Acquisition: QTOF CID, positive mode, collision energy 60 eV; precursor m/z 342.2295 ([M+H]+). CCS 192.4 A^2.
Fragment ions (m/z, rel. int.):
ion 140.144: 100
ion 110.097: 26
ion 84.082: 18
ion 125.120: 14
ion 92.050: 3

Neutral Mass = 341.2216
Precursor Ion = C19H28N5O+
Fragments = 140.144 C9H18N+; 125.120 C8H15N+; 110.097 C7H12N+; 92.050 C6H6N+; 84.082 C5H10N+
Formula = C19H27N5O
Groups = amide, tertiary amine, pyridine, piperidine, pyrazole
Smiles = CC(C)C(C(=O)Nc1cnn(Cc2ccccn2)c1)N1CCCCC1
